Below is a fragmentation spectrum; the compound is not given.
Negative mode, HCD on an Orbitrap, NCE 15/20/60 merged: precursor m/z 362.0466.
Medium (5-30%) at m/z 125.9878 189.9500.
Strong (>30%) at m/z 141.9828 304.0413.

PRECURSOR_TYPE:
[M-H]-
Elemental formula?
C14H18ClNO6S
Annotated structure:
COC1CC(N(C)S(=O)(=O)c2ccc(OCC(=O)O)c(Cl)c2)C1
